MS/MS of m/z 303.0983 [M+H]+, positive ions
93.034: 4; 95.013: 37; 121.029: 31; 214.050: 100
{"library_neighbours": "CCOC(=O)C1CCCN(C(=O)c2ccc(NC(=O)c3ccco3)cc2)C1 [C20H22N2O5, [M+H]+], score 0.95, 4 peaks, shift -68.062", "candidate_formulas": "C16H10N6O (-1.9 ppm), C15H14N2O5 (+2.5 ppm), C10H15ClN6O3 (+5.3 ppm); 51 CHNOPSFCl formulas within 10 ppm", "formula": "C15H14N2O5", "fragments": "214.050 C12H8NO3+, 95.013 C5H3O2+", "smiles": "O=C(O)CCNC(=O)c1ccc(NC(=O)c2ccco2)cc1", "instrument": "Bruker timsTOF Pro 2", "collision_energy": "stepped 20/40/60 eV", "ccs": "173.2"}
